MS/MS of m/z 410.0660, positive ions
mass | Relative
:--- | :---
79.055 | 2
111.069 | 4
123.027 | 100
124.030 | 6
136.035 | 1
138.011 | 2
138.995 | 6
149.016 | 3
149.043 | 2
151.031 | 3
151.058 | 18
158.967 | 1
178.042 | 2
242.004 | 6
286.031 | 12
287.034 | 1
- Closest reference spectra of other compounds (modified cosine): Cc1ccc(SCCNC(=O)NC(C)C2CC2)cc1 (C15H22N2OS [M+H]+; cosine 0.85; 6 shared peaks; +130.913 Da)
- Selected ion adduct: [M+H]+
- Determine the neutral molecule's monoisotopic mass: 409.0573
- Candidate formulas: C19H12ClN5O4 (+2.3 ppm), C14H17F2N3O5S2 (+2.3 ppm), C19H20ClNO3S2 (+3.4 ppm), C9H9F6N7O5 (+4.4 ppm), C13H23Cl2F2N3OS2 (-9.9 ppm); 228 CHNOPSFCl formulas within 10 ppm
- Elemental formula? C19H20ClNO3S2
- Main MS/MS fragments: 286.031 C12H13ClNO3S+; 151.058 C9H11S+; 123.027 C7H7S+
- In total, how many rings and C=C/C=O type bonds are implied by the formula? 10
- In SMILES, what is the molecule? Cc1ccc(SCCNC(=O)C2(S(=O)(=O)c3ccc(Cl)cc3)CC2)cc1
- Instrument: Bruker timsTOF Pro 2
- Collision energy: 40 eV
- CCS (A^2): 190.6
